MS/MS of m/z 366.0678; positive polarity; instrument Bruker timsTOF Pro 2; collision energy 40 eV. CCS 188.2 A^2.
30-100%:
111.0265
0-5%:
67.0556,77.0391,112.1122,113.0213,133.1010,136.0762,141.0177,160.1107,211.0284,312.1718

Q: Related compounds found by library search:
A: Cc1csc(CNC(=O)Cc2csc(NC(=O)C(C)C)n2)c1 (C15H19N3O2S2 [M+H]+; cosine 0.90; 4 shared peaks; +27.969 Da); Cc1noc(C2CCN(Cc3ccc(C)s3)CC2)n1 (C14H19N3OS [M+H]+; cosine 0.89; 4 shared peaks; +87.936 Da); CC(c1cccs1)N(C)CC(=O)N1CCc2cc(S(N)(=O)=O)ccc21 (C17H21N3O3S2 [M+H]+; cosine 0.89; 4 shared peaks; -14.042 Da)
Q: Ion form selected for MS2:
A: [M+H]+
Q: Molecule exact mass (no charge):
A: 365.0601
Q: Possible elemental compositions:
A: C16H16ClN3O3S (+1.2 ppm), C12H9F2N9OS (-3.7 ppm), C22H11N3OS (-4.8 ppm), C19H9F6N (-9.3 ppm); 138 CHNOPSFCl formulas within 10 ppm
Q: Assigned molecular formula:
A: C16H16ClN3O3S
Q: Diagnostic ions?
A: 77.0391 = phenyl
Q: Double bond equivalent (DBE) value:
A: 10
Q: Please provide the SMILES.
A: C(=O)(NC(C)c1cccs1)C(=O)Nc1ccc(NC(C)=O)c(Cl)c1
